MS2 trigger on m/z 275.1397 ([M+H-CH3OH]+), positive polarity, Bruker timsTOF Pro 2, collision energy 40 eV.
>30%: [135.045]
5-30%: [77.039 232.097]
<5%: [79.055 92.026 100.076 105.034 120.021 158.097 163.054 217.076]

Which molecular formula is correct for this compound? C16H22N2O4. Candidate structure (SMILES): CNC(=O)C1(COC)CCCN1C(=O)c1ccccc1OC.
